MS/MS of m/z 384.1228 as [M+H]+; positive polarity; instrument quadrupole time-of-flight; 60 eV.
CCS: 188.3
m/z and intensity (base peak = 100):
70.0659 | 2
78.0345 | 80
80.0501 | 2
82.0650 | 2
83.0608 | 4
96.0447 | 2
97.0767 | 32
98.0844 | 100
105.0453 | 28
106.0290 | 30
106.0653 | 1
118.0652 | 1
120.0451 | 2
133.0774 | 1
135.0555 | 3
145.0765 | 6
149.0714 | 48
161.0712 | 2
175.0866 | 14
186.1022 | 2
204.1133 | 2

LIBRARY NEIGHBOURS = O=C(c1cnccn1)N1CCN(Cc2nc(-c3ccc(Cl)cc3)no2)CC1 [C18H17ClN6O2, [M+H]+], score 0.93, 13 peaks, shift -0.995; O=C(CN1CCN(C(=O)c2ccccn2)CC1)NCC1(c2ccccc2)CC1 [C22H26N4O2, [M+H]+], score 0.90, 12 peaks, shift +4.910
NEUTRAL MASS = 383.1149
CANDIDATE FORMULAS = C19H18ClN5O2 (+1.6 ppm), C9H25Cl2FN7O2P (-3.4 ppm), C18H22ClNO6 (+5.1 ppm), C17H22NO7P (+5.6 ppm), C22H14FN5O (-7.1 ppm); 132 CHNOPSFCl formulas within 10 ppm
FORMULA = C19H18ClN5O2
FRAGMENTS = 149.0714 C8H9N2O+, 106.0290 C6H4NO+, 98.0844 C5H10N2+, 97.0767 C5H9N2+, 78.0345 C5H4N+
RDBE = 13
GROUPS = amide; tertiary amine; benzene ring; pyridine; piperazine; aryl chloride
SMILES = O=C(c1ccccn1)N1CCN(Cc2nnc(-c3ccccc3Cl)o2)CC1
NAME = 1-{[5-(2-chlorophenyl)-1,3,4-oxadiazol-2-yl]methyl}-4-(pyridine-2-carbonyl)piperazine
